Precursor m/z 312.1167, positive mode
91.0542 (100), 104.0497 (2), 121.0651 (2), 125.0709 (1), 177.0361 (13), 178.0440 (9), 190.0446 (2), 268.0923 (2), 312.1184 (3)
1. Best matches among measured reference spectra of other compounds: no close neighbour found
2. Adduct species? [M+H]+
3. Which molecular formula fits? C17H17N3OS
4. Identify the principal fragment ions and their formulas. 178.0440 C8H8N3S+, 91.0542 C7H7+
5. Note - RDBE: 11
6. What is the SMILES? OCCn1c(SCc2ccccc2)nnc1-c1ccccc1
7. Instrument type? Orbitrap ID-X
8. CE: 45% (normalized)
